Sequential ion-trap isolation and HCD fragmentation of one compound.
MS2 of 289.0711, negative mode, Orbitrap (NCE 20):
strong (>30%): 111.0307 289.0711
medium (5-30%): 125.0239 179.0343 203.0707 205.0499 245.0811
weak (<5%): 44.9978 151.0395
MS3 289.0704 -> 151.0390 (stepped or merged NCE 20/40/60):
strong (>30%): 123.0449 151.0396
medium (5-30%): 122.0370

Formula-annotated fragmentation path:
C15H13O6- -(C7H6O3)-> C8H7O3-
Adduct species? [M-H]-. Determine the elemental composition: C15H14O6. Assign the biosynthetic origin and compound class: Shikimates and Phenylpropanoids / Flavonoids / Flavan-3-ols. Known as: (+)-catechin. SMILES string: Oc1cc(O)c2c(c1)OC(c1ccc(O)c(O)c1)C(O)C2. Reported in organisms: Camellia sinensis, Vitis vinifera, Malus pumila, Malus domestica, among others.
